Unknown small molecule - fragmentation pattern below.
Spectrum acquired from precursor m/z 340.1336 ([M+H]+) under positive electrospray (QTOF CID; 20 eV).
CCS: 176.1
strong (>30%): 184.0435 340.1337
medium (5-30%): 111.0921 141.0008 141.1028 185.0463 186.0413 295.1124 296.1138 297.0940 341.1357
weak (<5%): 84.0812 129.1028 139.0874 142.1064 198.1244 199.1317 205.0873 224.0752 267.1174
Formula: C15H21N3O4S
Smiles: CN(CC(=O)N1CCC(C)(C(N)=O)C1)S(=O)(=O)c1ccccc1
Name: 3-methyl-1-[2-(N-methylbenzenesulfonamido)acetyl]pyrrolidine-3-carboxamide
